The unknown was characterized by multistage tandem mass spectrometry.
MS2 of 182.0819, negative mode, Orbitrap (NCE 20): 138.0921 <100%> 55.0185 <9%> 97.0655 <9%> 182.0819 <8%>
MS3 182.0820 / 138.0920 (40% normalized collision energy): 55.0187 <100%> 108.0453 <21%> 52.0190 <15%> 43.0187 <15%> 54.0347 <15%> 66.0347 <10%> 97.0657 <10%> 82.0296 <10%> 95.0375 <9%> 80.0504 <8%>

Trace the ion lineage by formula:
C9H12NO3-, minus CO2 gives C8H12NO-
{"adduct": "[M-H]-", "formula": "C9H13NO3", "smiles": "Cc1nc(CC(C)C)oc1C(=O)O"}
